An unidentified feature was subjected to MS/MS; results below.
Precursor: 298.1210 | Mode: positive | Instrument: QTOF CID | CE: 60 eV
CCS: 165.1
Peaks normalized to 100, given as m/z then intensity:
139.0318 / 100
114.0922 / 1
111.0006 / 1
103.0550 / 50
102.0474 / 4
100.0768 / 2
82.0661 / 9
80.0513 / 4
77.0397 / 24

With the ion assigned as [M+H]+, the free molecule has mass 298.1210 - 1.0073 = 297.1137.
Formula: C15H20ClNO3, +1.9 ppm, RDBE 6 (one of 31 candidates at 10 ppm).
Assign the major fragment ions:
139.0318 C8H8Cl+, loss of C7H13NO3
103.0550 C8H7+, loss of C7H14ClNO3
102.0474 C8H6+, loss of C7H15ClNO3
82.0661 C5H8N+, loss of C10H13ClO3
77.0397 C6H5+, loss of C9H16ClNO3; phenyl
Best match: COC1CC(CO)N(C(=O)Cc2cccc(C)c2Cl)C1 [C15H20ClNO3]
